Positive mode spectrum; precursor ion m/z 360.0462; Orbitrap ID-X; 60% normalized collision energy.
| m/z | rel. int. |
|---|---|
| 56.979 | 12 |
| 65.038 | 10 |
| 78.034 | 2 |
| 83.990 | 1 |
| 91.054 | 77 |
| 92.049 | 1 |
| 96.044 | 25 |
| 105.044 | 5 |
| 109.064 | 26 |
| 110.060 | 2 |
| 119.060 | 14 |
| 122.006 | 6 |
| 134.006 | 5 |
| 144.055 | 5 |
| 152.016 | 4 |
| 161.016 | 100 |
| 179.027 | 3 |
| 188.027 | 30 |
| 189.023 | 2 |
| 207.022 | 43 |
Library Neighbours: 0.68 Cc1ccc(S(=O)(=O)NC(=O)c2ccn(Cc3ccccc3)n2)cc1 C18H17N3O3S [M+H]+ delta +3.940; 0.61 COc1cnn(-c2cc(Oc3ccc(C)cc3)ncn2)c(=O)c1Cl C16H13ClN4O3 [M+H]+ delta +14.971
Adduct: [M+H]+
Formula: C16H13N3O3S2
Fragments: 188.027 C9H6N3S+; 161.016 C8H5N2S+; 91.054 C7H7+
Smiles: Cc1ccc(S(=O)(=O)NC(=O)c2csc(-c3ccccn3)n2)cc1
